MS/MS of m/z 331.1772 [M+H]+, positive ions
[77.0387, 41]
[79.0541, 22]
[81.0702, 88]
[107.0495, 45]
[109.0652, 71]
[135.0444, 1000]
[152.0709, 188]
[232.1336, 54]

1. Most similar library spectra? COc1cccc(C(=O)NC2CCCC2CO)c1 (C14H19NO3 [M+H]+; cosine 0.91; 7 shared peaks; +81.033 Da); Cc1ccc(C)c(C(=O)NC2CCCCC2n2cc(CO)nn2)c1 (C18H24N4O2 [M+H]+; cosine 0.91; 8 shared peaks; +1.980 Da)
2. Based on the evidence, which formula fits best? C17H22N4O3
3. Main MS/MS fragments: 232.1336 C14H18NO2+; 152.0709 C8H10NO2+; 135.0444 C8H7O2+; 109.0652 C7H9O+; 107.0495 C7H7O+; 81.0702 C6H9+; 77.0387 C6H5+
4. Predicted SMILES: COc1ccc(C(=O)NC2CCCCC2n2cc(CO)nn2)cc1
5. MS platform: Bruker timsTOF Pro 2
6. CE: 40 eV
7. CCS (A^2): 182.1
